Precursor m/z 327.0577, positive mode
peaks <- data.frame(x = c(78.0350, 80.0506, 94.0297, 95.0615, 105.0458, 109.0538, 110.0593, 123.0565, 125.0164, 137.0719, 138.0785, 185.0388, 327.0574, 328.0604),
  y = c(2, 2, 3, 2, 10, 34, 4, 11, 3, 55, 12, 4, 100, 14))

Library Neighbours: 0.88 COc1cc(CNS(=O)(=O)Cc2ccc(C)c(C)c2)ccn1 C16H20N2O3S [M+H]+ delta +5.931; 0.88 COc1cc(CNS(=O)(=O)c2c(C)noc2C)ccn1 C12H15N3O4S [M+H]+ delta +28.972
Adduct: [M+H]+
Neutral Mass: 326.0492
Candidate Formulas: C14H13Cl2FN4 (+0.9 ppm), C9H18ClF3N2OS2 (+0.9 ppm), C14H15ClN2O3S (+3.8 ppm), C11H19Cl2F3OS (+5.7 ppm), C12H14F3O5P (-8.2 ppm); 106 CHNOPSFCl formulas within 10 ppm
Formula: C14H15ClN2O3S
Smiles: COc1cc(CNS(=O)(=O)Cc2ccccc2Cl)ccn1
Name: 1-(2-chlorophenyl)-N-[(2-methoxypyridin-4-yl)methyl]methanesulfonamide
Instrument: Bruker timsTOF Pro 2
Collision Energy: stepped 20/40/60 eV
